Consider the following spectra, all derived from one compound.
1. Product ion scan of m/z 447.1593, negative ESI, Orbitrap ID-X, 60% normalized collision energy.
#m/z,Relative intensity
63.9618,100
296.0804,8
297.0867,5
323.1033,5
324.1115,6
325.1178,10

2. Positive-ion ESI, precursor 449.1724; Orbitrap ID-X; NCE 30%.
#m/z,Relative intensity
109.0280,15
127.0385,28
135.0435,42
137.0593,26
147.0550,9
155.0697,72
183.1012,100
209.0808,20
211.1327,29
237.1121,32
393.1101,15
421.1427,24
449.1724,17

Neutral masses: 448.1666 from 447.1593 as [M-H]-; 448.1651 from 449.1724 as [M+H]+.
1. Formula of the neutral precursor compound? C22H28N2O6S
2. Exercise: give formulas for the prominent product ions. from the [M+H]+ precursor, 421.1427 C20H25N2O6S+; 237.1121 C13H17O4+; 211.1327 C12H19O3+; 209.0808 C11H13O4+; 183.1012 C10H15O3+
3. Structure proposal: CCOc1cc(C(=O)Nc2ccc(N3CCCS3(=O)=O)cc2)cc(OCC)c1OCC
